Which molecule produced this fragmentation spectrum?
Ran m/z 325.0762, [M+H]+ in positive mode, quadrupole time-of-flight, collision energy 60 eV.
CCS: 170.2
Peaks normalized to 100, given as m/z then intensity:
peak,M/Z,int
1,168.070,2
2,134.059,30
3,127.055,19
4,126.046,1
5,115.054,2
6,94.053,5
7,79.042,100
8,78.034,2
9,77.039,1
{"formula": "C16H12N4O2S", "smiles": "O=S(=O)(Nc1nnc2ccccn12)c1cccc2ccccc12"}
